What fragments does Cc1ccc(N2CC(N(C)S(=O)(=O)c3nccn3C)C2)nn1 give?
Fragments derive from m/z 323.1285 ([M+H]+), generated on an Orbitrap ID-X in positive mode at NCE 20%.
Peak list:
less abundant (5-30%): m/z 136.0869 [C7H10N3+] 150.1026 [C8H12N3+] 162.1026 [C9H12N3+] 216.1245 230.1402 323.1284 [C13H19N6O2S+]
abundant (above 30% of base peak): m/z 148.0869 [C8H10N3+] 259.1667
